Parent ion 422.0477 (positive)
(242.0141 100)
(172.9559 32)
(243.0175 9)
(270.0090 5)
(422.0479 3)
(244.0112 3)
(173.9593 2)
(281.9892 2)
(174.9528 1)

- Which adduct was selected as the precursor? [M+H]+
- From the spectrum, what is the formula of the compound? C19H14Cl2FN3O3
- Which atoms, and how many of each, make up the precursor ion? C19H15Cl2FN3O3+
- Peak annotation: 172.9559 C7H3Cl2O+
- Best-matching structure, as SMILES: O=C(c1cc(Cl)ccc1Cl)N1CCCC1c1nc(-c2ccc(O)cc2F)no1
- Instrument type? Bruker timsTOF Pro 2
- Collision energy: 20 eV
- CCS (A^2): 193.8
